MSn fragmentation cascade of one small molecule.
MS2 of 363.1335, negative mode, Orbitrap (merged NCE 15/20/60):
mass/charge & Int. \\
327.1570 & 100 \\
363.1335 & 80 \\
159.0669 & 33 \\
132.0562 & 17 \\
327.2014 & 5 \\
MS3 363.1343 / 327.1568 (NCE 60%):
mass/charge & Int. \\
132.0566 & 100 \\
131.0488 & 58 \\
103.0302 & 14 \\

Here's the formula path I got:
C16H20ClN6O2-, minus ClH gives C16H19N6O2-
Q: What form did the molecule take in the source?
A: [M+Cl]-
Q: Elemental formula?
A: C16H20N6O2
Q: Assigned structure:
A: c1cnccc1-n1cc(NC(=O)NCCC2CC(=O)N(C)C2)cn1
